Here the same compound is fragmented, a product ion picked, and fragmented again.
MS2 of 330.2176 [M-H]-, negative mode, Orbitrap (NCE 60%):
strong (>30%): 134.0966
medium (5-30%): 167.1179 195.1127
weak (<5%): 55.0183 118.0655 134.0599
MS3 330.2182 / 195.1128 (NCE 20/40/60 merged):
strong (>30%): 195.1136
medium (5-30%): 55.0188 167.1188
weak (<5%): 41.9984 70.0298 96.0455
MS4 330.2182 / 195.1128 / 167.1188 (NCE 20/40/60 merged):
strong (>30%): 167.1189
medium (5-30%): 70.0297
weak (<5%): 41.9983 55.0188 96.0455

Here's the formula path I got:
C19H28N3O2-, minus C9H13N gives C10H15N2O2-, minus CO gives C9H15N2O-
1. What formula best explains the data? C19H29N3O2
2. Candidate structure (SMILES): CC(C)c1ccc(NC(=O)CCC(=O)NCCN2CCCC2)cc1
